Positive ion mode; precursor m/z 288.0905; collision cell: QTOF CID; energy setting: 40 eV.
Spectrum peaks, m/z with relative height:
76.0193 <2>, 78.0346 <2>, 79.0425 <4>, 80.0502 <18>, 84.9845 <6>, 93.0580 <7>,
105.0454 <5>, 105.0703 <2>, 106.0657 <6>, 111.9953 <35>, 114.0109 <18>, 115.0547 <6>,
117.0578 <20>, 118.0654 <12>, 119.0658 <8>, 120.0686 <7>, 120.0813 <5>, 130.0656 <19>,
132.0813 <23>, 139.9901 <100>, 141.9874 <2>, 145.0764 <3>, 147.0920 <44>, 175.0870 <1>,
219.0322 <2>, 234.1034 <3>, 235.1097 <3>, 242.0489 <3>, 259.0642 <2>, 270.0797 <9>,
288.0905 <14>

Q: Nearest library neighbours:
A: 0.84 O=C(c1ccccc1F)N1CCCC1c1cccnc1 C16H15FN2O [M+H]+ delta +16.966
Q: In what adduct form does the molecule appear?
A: [M+H]+
Q: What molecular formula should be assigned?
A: C15H14ClN3O
Q: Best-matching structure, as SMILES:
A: O=C(c1ccncc1Cl)N1CCCC1c1cccnc1
